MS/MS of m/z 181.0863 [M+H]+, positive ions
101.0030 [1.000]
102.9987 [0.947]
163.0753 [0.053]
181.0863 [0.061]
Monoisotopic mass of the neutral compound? 180.0786
Give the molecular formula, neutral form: C10H12O3
MS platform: Orbitrap ID-X
Collision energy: NCE 15%
